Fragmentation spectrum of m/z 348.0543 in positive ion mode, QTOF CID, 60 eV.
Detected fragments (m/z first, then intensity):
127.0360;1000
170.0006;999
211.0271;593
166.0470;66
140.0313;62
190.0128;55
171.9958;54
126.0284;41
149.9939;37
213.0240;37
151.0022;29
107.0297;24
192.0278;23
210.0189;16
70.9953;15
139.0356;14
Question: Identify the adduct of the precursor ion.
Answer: [M+H]+
Question: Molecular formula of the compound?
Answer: C14H15F2NO3S2
Question: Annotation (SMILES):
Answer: c1(F)cccc(F)c1-c1csc(CS(=O)(=O)CC(C)CO)n1
